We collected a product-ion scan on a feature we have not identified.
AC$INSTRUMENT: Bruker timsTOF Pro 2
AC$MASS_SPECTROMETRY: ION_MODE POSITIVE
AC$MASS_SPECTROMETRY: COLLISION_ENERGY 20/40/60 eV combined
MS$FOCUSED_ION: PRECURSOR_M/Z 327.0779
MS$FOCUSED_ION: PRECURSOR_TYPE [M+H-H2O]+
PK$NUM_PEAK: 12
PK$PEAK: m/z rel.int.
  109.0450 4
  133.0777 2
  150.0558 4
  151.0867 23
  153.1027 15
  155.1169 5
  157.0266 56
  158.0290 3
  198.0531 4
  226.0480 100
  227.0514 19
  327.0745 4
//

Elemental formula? C15H15F3N2O2S
Molecular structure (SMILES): Cn1c(C(=O)NC2CCS(=O)C2)cc2cc(C(F)(F)F)ccc21
